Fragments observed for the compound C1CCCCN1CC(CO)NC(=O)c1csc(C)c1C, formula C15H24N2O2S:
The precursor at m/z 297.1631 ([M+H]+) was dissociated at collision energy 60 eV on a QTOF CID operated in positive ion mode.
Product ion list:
77.040 (36), 98.097 (46), 111.027 (360), 136.022 (28), 138.038 (255), 139.023 (999), 164.054 (28)
Collision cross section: 172.2
